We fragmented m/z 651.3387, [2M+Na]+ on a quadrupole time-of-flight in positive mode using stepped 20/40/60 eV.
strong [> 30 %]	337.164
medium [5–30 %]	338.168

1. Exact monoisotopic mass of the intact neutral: 314.1743
2. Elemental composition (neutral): C17H22N4O2
